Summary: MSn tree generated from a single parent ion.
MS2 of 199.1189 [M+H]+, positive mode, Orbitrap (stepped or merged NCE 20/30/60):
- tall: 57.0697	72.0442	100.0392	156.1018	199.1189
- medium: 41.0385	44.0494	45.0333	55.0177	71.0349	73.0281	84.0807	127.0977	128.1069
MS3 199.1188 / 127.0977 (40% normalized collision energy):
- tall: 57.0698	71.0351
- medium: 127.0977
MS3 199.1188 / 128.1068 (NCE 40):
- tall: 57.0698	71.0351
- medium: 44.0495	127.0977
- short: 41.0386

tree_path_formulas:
C8H15N4O2+, minus C3H4O2 gives C5H11N4+
Formula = C8H14N4O2
Smiles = CC(C(=O)O)n1nnnc1C(C)(C)C
